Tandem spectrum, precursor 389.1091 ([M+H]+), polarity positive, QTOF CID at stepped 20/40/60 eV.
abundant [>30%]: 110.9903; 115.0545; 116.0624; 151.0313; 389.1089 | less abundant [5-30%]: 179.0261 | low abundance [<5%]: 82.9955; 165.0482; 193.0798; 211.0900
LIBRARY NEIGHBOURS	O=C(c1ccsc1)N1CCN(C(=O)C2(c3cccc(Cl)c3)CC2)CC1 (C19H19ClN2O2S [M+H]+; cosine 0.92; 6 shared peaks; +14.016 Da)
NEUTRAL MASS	388.1012
FORMULA	C20H21ClN2O2S
FRAGMENTS	151.0313 C9H8Cl+; 116.0624 C9H8+; 115.0545 C9H7+
GROUPS	amide, benzene ring, thiophene, aryl chloride
SMILES	O=C(c1ccsc1)N1CCCN(C(=O)C2(c3cccc(Cl)c3)CC2)CC1
